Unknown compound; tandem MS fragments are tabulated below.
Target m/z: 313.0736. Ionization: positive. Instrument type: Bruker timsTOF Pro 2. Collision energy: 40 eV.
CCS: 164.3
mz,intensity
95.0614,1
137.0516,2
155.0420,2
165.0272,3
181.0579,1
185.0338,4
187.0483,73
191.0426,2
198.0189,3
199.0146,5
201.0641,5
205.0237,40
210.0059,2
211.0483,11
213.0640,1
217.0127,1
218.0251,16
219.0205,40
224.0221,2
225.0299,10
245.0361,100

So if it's [M+H]+, the molecule itself is 313.0736 - 1.0073 = 312.0663 Da.
Even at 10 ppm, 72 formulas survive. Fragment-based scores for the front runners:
C8H17N4O5PS +1.9 ppm, 99%
C13H11F3N4S +2.2 ppm, 100%
C9H10FN8O2P +4.8 ppm, 100%
Parsimony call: C13H11F3N4S (+2.2 ppm, RDBE 9) beats C9H10FN8O2P, which covers the fragments equally but needs more heteroatom kinds.
Reading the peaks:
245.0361 C10H8F3N2S+, loss of C3H4N2
225.0299 C10H7F2N2S+, loss of C3H5FN2
219.0205 C8H6F3N2S+, loss of C5H6N2
218.0251 C9H7F3NS+, loss of C4H5N3
205.0237 C10H6FN2S+, loss of C3H6F2N2
199.0146 C8H5F2N2S+, loss of C5H7FN2
198.0189 C9H6F2NS+, loss of C4H6FN3
187.0483 C8H6F3N2+, loss of C5H6N2S
185.0338 C8H4F3N2+, loss of C5H8N2S
What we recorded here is 6-methyl-2-{[2-(1H-pyrazol-1-yl)ethyl]sulfanyl}-4-(trifluoromethyl)pyridine-3-carbonitrile, with formula C13H11F3N4S and SMILES Cc1cc(C(F)(F)F)c(C#N)c(SCCn2cccn2)n1.
